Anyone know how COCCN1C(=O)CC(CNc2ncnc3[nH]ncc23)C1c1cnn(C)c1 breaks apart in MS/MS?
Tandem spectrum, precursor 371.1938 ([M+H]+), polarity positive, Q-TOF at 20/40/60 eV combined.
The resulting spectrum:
95.0607 , 20 C5H7N2+
121.0766 , 14 C7H9N2+
133.0768 , 14 C8H9N2+
142.0868 , 8 C7H12NO2+
148.0624 , 94 C6H6N5+
154.0869 , 27 C8H12NO2+
192.1130 , 8 C10H14N3O+
204.1135 , 16 C11H14N3O+
224.1398 , 20 C11H18N3O2+
236.1398 , 10 C12H18N3O2+
296.1256 , 17 C14H14N7O+
371.1946 , 100 C17H23N8O2+
CCS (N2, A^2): 188.6
